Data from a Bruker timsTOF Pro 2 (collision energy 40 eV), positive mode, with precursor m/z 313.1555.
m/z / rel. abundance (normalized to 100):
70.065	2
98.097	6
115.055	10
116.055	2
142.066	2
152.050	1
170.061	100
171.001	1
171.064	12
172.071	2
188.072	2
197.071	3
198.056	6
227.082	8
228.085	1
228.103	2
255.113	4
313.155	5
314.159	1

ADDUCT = [M+H]+
NEUTRAL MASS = 312.1474
FRAGMENTS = 255.113 C15H15N2O2+; 227.082 C13H11N2O2+; 198.056 C12H8NO2+; 170.061 C11H8NO+; 98.097 C6H12N+
FORMULA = C18H20N2O3
SMILES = C1C(C)OCCCN1C(=O)c1cc(Oc2ccccc2)ccn1
